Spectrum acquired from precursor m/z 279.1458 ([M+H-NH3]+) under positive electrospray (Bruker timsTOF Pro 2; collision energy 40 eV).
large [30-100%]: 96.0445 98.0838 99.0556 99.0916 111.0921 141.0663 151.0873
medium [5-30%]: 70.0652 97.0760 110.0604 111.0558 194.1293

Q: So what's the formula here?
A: C13H21N5O3
Q: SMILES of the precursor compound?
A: Cc1cc(CN2CCN(CCC(=O)NC(N)=O)CC2)on1
Q: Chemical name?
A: (3-{4-[(3-methyl-1,2-oxazol-5-yl)methyl]piperazin-1-yl}propanoyl)urea
